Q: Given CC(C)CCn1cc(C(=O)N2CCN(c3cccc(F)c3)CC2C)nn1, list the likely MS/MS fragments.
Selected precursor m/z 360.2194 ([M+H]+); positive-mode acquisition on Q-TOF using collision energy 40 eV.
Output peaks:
<peaks>
- 80.050: 0.30
- 84.045: 0.20
- 84.081: 0.22
- 98.060: 0.39
- 111.055: 0.17
- 122.040: 0.33
- 122.060: 0.37
- 122.097: 0.27
- 125.071: 0.17
- 135.048: 0.24
- 136.056: 0.20
- 138.072: 0.13
- 140.107: 1.00
- 148.056: 0.15
- 150.072: 0.55
- 152.087: 0.18
- 164.087: 0.29
- 176.087: 0.36
- 178.092: 0.26
- 191.098: 0.24
</peaks>
